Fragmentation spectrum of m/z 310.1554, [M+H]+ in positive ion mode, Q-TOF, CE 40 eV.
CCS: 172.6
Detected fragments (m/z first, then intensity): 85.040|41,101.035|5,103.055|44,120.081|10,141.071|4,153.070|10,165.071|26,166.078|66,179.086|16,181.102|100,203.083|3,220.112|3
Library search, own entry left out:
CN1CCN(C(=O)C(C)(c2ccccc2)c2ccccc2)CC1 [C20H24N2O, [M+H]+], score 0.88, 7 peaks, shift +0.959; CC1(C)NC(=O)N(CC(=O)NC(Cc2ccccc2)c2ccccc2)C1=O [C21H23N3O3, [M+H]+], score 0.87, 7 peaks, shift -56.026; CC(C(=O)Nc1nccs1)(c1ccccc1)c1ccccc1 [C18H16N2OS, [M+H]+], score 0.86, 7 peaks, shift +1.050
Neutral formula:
C18H19N3O2
Major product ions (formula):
181.102 C14H13+; 166.078 C13H10+; 165.071 C13H9+; 103.055 C8H7+; 85.040 C3H5N2O+
Deduced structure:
O=C1NCC(C(=O)NCC(c2ccccc2)c2ccccc2)N1
Name:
N-(2,2-diphenylethyl)-2-oxoimidazolidine-4-carboxamide
